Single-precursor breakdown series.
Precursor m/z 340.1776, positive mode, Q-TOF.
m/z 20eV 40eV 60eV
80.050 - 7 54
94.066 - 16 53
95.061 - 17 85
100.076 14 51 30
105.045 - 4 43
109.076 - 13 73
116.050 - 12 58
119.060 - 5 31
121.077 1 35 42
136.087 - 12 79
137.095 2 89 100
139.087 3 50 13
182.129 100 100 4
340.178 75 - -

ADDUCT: [M+H]+
FRAGMENTS: 182.129 C9H16N3O+; 139.087 C7H11N2O+; 136.087 C7H10N3+; 121.077 C7H9N2+; 119.060 C7H7N2+; 116.050 C8H6N+; 109.076 C6H9N2+; 105.045 C6H5N2+
FORMULA: C18H21N5O2
SMILES: Cn1cc(C2(C)CN(C(=O)NCc3cccc(C#N)c3)CCO2)cn1
